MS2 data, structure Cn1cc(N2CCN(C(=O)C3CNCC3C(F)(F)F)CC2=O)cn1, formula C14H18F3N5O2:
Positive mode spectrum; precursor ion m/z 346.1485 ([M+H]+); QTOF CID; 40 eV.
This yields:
pic 137.0215 / 24 "C5H4F3O+"
pic 138.0531 / 100 "C5H7F3N+"
pic 153.1142 / 17
pic 165.1141 / 32
pic 166.0481 / 74 "C6H7F3NO+"
pic 181.1092 / 50
pic 289.1281 / 17 "C12H16F3N4O+"
pic 317.1230 / 50 "C13H16F3N4O2+"
